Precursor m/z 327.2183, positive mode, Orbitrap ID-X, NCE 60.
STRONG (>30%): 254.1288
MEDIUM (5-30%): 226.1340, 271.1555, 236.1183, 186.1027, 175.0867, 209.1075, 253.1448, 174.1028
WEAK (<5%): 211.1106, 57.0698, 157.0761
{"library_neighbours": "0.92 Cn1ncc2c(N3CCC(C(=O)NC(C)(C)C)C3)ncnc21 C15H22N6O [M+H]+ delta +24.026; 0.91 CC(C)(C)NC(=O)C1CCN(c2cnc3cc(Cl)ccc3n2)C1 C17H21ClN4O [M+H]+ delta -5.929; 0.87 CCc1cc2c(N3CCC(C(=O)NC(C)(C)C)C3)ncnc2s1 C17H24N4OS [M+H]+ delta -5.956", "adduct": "[M+H]+", "candidate_formulas": "C19H26N4O (+1.1 ppm), C9H24F2N10O (+2.3 ppm), C19H34S2 (+2.5 ppm), C11H30N6O3S (+3.1 ppm); 10 CHNOPSFCl formulas within 5 ppm", "formula": "C19H26N4O", "precursor_ion": "C19H27N4O+", "fragments": "271.1555 C15H19N4O+; 254.1288 C15H16N3O+; 253.1448 C15H17N4+; 236.1183 C15H14N3+; 226.1340 C14H16N3+; 209.1075 C14H13N2+; 186.1027 C11H12N3+; 174.1028 C10H12N3+", "neutral_losses": "C4H8 (butene) to 271.1555", "diagnostic_ions": "57.0698 = butyl cation", "smiles": "Cc1cc(C)c2ccc(N3CCC(C(=O)NC(C)(C)C)C3)nc2n1"}
